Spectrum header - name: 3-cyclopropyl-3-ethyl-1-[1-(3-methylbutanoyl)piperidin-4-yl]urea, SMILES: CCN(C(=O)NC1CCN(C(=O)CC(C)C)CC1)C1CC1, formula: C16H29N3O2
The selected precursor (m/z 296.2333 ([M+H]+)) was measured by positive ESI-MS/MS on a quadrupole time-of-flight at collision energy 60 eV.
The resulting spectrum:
high [>30%]: 84.0822 [C5H10N+], 86.0978 [C5H12N+]. mid [5-30%]: 82.0670 [C5H8N+], 84.0455 [C4H6NO+], 127.0876 [C6H11N2O+]. low [<5%]: 112.0768 [C6H10NO+], 126.0923 [C7H12NO+].
Collision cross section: 173.7
